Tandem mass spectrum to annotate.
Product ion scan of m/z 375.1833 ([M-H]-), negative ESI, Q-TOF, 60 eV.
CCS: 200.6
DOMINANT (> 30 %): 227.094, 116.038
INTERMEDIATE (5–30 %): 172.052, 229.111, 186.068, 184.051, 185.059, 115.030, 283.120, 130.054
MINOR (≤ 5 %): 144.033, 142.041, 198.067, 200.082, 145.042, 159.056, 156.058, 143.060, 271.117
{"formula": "C22H24N4O2", "smiles": "O=C(CCCc1ccccc1)N1CCN(C(=O)c2ccc3[nH]cnc3c2)CC1"}
